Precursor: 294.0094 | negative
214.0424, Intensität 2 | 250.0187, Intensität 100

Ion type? [M-H]-
Give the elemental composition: C14H11Cl2NO2
Fragmentation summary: 250.0187 C13H10Cl2N-
Assigned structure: O=C(O)Cc1ccccc1Nc1c(Cl)cccc1Cl
Identified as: diclofenac
Which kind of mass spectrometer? Orbitrap ID-X
Energy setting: NCE 20%
